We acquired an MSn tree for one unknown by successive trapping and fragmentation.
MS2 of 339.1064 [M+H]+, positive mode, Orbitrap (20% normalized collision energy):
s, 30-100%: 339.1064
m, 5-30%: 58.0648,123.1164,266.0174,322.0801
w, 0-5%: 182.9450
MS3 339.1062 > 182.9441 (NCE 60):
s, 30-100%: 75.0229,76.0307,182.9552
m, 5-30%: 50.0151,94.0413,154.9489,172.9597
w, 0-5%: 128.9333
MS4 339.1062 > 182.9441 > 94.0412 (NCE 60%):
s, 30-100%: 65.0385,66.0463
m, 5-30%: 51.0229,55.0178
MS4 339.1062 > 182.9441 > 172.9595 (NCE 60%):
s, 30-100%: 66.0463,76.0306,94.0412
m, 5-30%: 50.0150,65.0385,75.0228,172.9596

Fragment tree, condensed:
C16H24BrN2O+ -(C9H20N2)-> C7H4BrO+
Q: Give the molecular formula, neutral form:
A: C16H23BrN2O
Q: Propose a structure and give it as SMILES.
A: CC1(C)CC(NC(=O)c2cccc(Br)c2)CC(C)(C)N1
